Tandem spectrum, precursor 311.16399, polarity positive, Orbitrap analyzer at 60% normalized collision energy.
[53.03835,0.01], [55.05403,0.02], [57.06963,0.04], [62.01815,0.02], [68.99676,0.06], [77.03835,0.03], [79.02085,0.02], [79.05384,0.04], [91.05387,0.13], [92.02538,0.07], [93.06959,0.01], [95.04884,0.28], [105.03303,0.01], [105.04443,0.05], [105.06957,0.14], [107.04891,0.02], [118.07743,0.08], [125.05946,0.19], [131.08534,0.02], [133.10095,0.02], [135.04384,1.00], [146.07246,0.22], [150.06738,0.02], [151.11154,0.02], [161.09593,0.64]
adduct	[M+H]+
candidate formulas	C20H22O3 (-0.6 ppm), C15H23ClN4O (+2.2 ppm), C14H23N4O2P (+2.7 ppm), C15H25F3OS (-3.6 ppm); 16 CHNOPSFCl formulas within 5 ppm
formula	C20H22O3
precursor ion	C20H23O3+
fragments	161.09593 C11H13O+, 146.07246 C10H10O+, 135.04384 C8H7O2+, 118.07743 C9H10+, 105.06957 C8H9+, 95.04884 C6H7O+, 92.02538 C6H4O+, 91.05387 C7H7+
class	Linear 1,3-diarylpropanoids / Chalcones and dihydrochalcones
name	Avobenzone
smiles	COc1ccc(C(=O)CC(=O)c2ccc(C(C)(C)C)cc2)cc1
